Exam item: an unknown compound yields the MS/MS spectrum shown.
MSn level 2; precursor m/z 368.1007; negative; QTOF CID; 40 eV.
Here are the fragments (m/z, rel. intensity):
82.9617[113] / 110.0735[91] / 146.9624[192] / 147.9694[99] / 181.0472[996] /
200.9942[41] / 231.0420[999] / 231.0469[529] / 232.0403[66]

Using [M-H]-, the arithmetic 368.1007 + 1.0073 gives 369.1080 Da for M.
formula_candidates=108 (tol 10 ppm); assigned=C12H18F3N5O3S; error=-0.7 ppm; rdbe=5
Fragment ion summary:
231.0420 C6H10F3N2O2S-, loss of C6H7N3O
147.9694 CHF3NO2S-, loss of C11H16N4O
146.9624 CF3NO2S-, loss of C11H17N4O
Proposed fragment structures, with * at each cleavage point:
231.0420 *NC1CCN(S(=O)(=O)C(F)(F)F)CC1
147.9694 *N(*)S(=O)(=O)C(F)(F)F
146.9624 *N(*)S(=O)(=O)C(F)(F)F
Note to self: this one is CCn1cc(NC(=O)NC2CCN(S(=O)(=O)C(F)(F)F)CC2)cn1, C12H18F3N5O3S.
